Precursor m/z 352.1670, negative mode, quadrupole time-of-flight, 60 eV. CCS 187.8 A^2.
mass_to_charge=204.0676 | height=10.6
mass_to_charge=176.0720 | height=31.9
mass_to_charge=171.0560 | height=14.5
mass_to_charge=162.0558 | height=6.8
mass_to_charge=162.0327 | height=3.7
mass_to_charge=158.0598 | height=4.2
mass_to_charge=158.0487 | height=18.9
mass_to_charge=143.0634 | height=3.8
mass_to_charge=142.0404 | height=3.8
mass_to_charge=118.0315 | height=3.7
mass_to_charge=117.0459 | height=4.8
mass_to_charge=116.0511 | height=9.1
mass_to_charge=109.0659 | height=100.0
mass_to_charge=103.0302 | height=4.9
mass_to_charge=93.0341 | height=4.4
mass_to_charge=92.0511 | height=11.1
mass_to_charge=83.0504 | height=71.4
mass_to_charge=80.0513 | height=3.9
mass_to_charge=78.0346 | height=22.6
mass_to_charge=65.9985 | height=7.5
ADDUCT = [M-H]-
CANDIDATE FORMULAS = C20H23N3O3 (+0.9 ppm), C19H28ClNO3 (-4.2 ppm), C13H20FN9O2 (+5.3 ppm); 47 CHNOPSFCl formulas within 10 ppm
FORMULA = C20H23N3O3
SMILES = CC(C)c1ccoc1C(=O)NC1CC(=O)N(C2CC2)C1c1cccnc1
